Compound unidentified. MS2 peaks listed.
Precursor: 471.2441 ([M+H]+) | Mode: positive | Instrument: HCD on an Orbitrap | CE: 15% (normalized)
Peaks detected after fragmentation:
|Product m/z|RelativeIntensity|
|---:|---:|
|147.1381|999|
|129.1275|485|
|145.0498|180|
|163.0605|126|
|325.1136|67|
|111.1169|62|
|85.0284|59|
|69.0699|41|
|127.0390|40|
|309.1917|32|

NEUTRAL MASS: 470.2363
PRECURSOR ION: C20H39O12+
FORMULA: C20H38O12
RDBE: 2
SMILES: CC(C)CCC(O)CCOC1OC(CO)C(O)C(O)C1OC1OC(CO)C(O)C(O)C1O
